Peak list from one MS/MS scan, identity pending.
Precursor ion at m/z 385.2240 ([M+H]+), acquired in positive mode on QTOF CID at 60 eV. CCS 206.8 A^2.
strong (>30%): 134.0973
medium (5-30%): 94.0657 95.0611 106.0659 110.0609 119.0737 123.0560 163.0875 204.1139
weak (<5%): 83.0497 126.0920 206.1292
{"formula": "C21H28N4O3", "smiles": "C1CC(OC)(c2nc(C3CC3)no2)CCN1CC(=O)Nc1cccc(CC)c1"}
